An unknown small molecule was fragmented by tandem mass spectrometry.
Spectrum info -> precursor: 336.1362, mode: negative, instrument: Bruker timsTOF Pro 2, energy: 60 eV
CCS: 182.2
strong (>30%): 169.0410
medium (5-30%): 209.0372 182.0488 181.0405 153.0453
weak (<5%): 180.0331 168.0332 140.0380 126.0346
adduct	[M-H]-
formula	C19H19N3O3
smiles	N#Cc1cn(CC(=O)N2CCOCC2C2CC2)c2ccccc2c1=O
